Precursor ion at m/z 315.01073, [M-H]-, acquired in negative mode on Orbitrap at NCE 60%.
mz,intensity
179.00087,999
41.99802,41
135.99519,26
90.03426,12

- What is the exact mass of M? 316.0186
- From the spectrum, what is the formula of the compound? C14H9ClN4OS
- Best-matching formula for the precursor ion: C14H8ClN4OS-
- Write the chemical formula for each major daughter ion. 41.99802 CNO-
- How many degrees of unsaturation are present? 12
- Functional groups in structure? amide; benzene ring; pyridine; aryl chloride
- Identify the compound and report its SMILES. O=C(Nc1nnc(-c2cccnc2)s1)c1ccc(Cl)cc1
- What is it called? 4-chloro-N-(5-pyridin-3-yl-1,3,4-thiadiazol-2-yl)benzamide
